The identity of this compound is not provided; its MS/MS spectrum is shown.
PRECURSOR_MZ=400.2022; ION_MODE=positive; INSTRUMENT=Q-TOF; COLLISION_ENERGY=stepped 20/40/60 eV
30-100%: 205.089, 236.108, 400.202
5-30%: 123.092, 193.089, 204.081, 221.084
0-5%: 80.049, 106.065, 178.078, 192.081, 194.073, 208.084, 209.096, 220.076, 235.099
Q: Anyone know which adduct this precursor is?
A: [M+H]+
Q: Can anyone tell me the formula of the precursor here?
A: C25H26N3O2+
Q: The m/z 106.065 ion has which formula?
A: C7H8N+
Q: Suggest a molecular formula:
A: C25H25N3O2
Q: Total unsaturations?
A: 15
Q: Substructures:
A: amide; methoxy; benzene ring; pyridine; indole
Q: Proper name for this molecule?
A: 3-[2-(4-methoxyphenyl)-1H-indol-3-yl]-N-[1-(pyridin-4-yl)ethyl]propanamide
Q: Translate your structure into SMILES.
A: COc1ccc(-c2[nH]c3ccccc3c2CCC(=O)NC(C)c2ccncc2)cc1
